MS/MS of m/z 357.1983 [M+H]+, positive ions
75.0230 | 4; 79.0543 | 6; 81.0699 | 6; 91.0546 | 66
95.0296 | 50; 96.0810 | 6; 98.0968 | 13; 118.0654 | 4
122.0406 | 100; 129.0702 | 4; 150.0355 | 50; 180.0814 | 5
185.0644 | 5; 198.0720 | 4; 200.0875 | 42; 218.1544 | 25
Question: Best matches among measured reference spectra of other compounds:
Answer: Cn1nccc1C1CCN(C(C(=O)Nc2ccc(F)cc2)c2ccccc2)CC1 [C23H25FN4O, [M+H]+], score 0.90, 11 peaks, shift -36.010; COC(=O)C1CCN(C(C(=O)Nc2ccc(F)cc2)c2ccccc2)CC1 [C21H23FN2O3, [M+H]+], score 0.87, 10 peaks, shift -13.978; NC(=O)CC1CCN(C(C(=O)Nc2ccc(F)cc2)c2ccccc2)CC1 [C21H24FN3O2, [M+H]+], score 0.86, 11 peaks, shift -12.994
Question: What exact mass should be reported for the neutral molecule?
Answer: 356.1900
Question: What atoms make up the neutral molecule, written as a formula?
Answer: C21H25FN2O2
Question: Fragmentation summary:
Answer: 200.0875 C13H11FN+, 150.0355 C8H5FNO+, 122.0406 C7H5FN+, 95.0296 C6H4F+, 91.0546 C7H7+
Question: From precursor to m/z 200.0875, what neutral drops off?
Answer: C8H15NO2
Question: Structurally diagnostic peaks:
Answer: 91.0546 = benzyl/tropylium
Question: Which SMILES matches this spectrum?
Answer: COCC1CCN(C(C(=O)Nc2ccc(F)cc2)c2ccccc2)CC1
Question: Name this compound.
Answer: N-(4-fluorophenyl)-2-[4-(methoxymethyl)piperidin-1-yl]-2-phenylacetamide
Question: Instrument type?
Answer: Bruker timsTOF Pro 2
Question: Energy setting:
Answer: 60 eV
Question: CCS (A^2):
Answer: 190.0
